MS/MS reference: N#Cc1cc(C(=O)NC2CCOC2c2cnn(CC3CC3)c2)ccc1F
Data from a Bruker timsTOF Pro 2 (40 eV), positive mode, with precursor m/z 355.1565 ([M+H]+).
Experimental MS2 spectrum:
119.061 ... 6 = C7H7N2+
120.024 ... 5 = C7H3FN+
135.092 ... 4
136.088 ... 8
137.071 ... 4 = C7H9N2O+
148.020 ... 100 = C8H3FNO+
149.072 ... 4 = C8H9N2O+
283.100 ... 3 = C15H12FN4O+
Collision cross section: 194.9
